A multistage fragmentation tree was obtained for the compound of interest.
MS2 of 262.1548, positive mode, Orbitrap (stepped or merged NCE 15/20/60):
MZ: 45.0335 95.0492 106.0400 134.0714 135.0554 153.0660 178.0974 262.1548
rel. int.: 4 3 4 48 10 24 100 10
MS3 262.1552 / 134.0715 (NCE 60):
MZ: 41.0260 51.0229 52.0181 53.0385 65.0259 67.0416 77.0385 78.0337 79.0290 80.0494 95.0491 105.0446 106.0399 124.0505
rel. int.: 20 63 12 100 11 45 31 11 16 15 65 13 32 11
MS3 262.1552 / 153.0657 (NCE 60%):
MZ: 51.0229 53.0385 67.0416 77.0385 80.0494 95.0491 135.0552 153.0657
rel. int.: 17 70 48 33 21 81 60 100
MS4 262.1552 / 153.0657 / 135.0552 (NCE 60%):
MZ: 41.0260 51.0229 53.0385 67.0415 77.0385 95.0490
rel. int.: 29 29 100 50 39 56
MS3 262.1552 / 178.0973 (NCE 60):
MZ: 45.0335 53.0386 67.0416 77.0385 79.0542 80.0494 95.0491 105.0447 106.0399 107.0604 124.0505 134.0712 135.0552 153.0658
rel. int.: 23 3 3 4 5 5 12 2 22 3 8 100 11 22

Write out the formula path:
C14H20N3O2+, minus C7H12O2 gives C7H8N3+
C14H20N3O2+, minus C5H8O gives C9H12N3O+
Q: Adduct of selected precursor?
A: [M+H]+
Q: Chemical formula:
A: C14H19N3O2
Q: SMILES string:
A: O=C(c1n[nH]c2c1CCC2)N1CCOCC1C1CC1
